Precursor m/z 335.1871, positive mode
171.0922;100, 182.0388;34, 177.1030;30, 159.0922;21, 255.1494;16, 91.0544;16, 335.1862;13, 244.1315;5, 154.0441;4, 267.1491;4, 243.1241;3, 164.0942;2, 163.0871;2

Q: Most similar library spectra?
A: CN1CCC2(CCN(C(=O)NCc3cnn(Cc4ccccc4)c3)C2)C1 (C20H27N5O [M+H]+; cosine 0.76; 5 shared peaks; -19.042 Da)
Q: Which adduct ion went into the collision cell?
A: [M+H]+
Q: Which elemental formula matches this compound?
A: C20H22N4O
Q: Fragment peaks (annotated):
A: 244.1315 C13H16N4O+, 177.1030 C10H13N2O+, 171.0922 C11H11N2+, 159.0922 C10H11N2+, 91.0544 C7H7+
Q: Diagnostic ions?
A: 91.0544 = benzyl/tropylium
Q: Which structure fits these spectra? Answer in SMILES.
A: CC(=O)Nc1cc(NCc2cnn(Cc3ccccc3)c2)ccc1C
Q: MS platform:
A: Bruker timsTOF Pro 2
Q: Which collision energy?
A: 20 eV
Q: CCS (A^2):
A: 182.2
